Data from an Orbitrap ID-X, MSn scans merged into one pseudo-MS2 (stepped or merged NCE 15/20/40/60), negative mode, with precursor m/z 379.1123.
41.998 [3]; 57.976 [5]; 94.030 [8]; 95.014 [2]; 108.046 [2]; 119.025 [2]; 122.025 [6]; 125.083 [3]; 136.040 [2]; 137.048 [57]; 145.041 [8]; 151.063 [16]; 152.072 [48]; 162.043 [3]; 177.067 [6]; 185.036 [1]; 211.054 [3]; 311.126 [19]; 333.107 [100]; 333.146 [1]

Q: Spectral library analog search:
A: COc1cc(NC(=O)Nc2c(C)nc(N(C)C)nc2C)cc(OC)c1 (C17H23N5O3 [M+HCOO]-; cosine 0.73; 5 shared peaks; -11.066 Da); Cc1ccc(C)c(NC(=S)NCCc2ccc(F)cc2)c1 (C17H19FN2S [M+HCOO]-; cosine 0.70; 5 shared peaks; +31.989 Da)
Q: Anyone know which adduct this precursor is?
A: [M+HCOO]-
Q: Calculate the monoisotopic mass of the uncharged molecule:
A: 334.1151
Q: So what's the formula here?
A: C17H19FN2O2S
Q: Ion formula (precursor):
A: C18H20FN2O4S-
Q: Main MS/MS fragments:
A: 333.107 C17H18FN2O2S-; 211.054 C9H11N2O2S-; 151.063 C8H9NO2-; 125.083 C7H11NO-; 57.976 CNS-
Q: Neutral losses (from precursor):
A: CH2O2 (formic acid from the adduct) to 333.107
Q: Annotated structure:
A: COc1cc(NC(=S)NCCc2ccc(F)cc2)cc(OC)c1
